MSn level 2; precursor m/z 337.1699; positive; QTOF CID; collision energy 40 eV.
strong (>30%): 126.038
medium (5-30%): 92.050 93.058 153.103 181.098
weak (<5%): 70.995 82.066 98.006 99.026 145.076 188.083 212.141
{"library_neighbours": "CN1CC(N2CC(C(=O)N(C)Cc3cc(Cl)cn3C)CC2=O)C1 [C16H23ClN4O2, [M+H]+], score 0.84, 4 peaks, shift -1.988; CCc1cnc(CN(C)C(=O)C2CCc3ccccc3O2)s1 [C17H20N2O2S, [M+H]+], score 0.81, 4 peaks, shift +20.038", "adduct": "[M+H]+", "formula": "C16H24N4O2S", "precursor_ion": "C16H25N4O2S+", "rdbe": "7", "groups": "imide; tertiary amine; urea; thiazole", "smiles": "CCc1ncc(CN(C)CCN2C(=O)NC3(CCCC3)C2=O)s1"}
